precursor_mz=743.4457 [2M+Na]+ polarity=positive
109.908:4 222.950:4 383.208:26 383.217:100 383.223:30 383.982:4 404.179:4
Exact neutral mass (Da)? 360.2274
Formula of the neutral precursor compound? C18H28N6O2
Assigned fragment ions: 383.217 C18H28N6NaO2+
Instrument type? Bruker timsTOF Pro 2
Energy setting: stepped 20/40 eV
Collision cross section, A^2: 285.8
